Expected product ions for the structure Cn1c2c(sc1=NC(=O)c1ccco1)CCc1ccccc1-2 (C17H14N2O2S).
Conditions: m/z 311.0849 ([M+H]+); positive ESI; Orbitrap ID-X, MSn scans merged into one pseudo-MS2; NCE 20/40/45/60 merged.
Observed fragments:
53.0022:2 67.0177:2 83.0239:3 95.0125:100 115.0542:3 143.0729:4 183.0916:2 190.0684:11 215.0637:4 216.0715:12 218.0634:23 243.0585:21 311.0848:64
